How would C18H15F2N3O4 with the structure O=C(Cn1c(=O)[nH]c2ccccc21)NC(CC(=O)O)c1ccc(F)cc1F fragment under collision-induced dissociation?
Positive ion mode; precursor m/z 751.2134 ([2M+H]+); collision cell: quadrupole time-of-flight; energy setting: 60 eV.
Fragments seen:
# m/z (Th)	INTENSITY	ion
147.056	100	C8H7N2O+
175.053	77
167.029	42
192.077	13	C9H10N3O2+
167.025	10
167.034	7
218.056	4
185.036	4
192.083	3
Collision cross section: 258.5
